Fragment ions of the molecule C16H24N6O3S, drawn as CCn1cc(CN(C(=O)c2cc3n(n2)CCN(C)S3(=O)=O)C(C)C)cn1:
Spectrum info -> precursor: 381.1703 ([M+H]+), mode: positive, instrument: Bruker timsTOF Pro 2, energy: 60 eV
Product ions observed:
81.0453	1000
109.0767	782
142.9917	22
156.9713	36
213.0450	41
214.0290	575
